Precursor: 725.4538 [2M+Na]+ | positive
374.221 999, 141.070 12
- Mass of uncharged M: 351.2311
- Which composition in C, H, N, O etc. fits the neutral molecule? C22H29N3O
- Which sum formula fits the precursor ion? C44H58N6NaO2+
- SMILES: C1CN(CC(=O)NC2CCCC2)CCN1Cc1cccc2ccccc12
- Instrument: Bruker timsTOF Pro 2
- Collision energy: 20/40/60 eV combined
- CCS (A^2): 276.1
